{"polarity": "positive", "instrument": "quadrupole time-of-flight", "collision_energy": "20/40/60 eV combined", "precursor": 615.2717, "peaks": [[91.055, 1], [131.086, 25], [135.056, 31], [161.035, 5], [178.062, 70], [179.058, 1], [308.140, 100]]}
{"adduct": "[2M+H]+", "neutral_mass": "307.1321", "formula": "C18H17N3O2", "rdbe": "12", "smiles": "c12ccccc1CC(C)(NC(=O)c1ccc3[nH]c(=O)[nH]c3c1)C2", "name": "N-(2-methyl-2,3-dihydro-1H-inden-2-yl)-2-oxo-2,3-dihydro-1H-1,3-benzodiazole-5-carboxamide"}
